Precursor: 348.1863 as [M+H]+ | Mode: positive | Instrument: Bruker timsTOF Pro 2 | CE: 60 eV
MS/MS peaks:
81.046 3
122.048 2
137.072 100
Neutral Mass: 347.1780
Formula: C17H25N5OS
Name: N-{4-[(azepan-1-yl)methyl]-1,3-thiazol-2-yl}-3-ethyl-1-methyl-1H-pyrazole-5-carboxamide
Smiles: CCc1cc(C(=O)Nc2nc(CN3CCCCCC3)cs2)n(C)n1
